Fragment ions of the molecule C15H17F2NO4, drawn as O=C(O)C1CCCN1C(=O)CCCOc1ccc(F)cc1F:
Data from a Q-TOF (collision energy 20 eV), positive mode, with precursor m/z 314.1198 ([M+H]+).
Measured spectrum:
- strong, above 30% of base peak: 116.071 [C5H10NO2+] 184.098 199.058 [C10H9F2O2+] 314.121 [C15H18F2NO4+]
- medium, 5-30%: 70.067 [C4H8N+] 157.047 [C8H7F2O+] 268.115 [C14H16F2NO2+]
Collision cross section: 168.9
